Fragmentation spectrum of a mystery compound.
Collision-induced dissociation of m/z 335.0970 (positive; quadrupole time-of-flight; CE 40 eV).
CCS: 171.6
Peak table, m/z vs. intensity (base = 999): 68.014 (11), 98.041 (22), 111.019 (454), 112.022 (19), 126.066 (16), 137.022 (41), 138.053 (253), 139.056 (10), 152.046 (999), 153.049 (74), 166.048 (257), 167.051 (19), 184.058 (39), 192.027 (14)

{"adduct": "[M+H]+", "formula": "C12H13F3N4O4", "smiles": "COc1cc(NC(=O)N2CC(C(=O)O)C(C(F)(F)F)C2)ncn1"}
